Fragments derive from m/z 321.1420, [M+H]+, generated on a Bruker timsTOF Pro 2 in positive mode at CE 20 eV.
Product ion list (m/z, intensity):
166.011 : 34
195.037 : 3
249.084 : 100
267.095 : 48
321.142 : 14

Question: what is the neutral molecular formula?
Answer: C17H18F2N2O2
Question: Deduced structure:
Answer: C1CCC1OC1CCN(C(=O)c2c(F)cc(C#N)cc2F)CC1
